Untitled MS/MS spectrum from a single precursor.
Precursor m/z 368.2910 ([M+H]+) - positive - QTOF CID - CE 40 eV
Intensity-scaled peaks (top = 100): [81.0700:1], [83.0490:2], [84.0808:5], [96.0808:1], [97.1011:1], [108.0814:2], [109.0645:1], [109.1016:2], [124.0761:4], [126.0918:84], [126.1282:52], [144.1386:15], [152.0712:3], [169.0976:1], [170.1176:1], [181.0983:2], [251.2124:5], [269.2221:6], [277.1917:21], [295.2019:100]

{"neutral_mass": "367.2835", "precursor_ion": "C20H38N3O3+", "fragments": "295.2019 C16H27N2O3+, 277.1917 C16H25N2O2+, 144.1386 C8H18NO+, 126.1282 C8H16N+, 126.0918 C7H12NO+", "diagnostic_ions": "84.0808 = tetrahydropyridinium (piperidine type)", "formula": "C20H37N3O3", "rdbe": "4", "groups": "amide, alcohol, urea, piperidine", "smiles": "CCCC1(O)CCN(C(=O)CC2CCCN(C(=O)NCC(C)C)C2)CC1"}
